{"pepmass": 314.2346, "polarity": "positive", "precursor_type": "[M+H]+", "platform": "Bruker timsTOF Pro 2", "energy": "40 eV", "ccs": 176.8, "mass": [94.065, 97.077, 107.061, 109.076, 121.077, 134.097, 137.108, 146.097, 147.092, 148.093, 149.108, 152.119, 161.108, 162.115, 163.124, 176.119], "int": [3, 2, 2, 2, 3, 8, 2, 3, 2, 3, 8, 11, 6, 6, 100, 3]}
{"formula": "C18H27N5", "smiles": "CCC(NCc1ccc(N2CCCC2)nc1)c1cnn(CC)c1"}
